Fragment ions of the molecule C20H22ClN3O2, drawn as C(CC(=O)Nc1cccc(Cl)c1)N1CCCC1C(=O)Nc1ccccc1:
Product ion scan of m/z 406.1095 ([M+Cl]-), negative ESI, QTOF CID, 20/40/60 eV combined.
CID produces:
92.050 31
126.010 4
161.074 4
180.022 76
189.103 100
370.133 70
